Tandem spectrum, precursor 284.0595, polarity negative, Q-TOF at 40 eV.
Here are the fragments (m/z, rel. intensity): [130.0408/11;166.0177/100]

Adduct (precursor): [M-H]-
Formula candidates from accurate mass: C15H12ClN3O (-0.4 ppm), C8H8F5N5O (+6.6 ppm), C8H14F2N3O4P (-7.8 ppm); 34 CHNOPSFCl formulas within 10 ppm
Formula: C15H12ClN3O
What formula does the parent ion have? C15H11ClN3O-
Inferred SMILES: O=C(Cc1ccccc1)Nc1nc2c(Cl)cccc2[nH]1
